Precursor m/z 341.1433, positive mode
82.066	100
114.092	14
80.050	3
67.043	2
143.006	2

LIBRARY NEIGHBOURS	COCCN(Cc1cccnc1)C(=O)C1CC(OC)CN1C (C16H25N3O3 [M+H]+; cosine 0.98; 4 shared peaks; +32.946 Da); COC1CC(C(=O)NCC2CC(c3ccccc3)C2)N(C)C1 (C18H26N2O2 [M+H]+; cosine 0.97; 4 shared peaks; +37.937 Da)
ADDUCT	[M+H]+
FORMULA	C17H22ClFN2O2
FRAGMENTS	114.092 C6H12NO+, 82.066 C5H8N+
GROUPS	amide; methoxy; tertiary amine; benzene ring; pyrrolidine; aryl fluoride; aryl chloride
SMILES	COC1CC(C(=O)NCC2(c3ccc(F)cc3Cl)CC2)N(C)C1
INSTRUMENT	Bruker timsTOF Pro 2
COLLISION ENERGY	60 eV
CCS	176.1
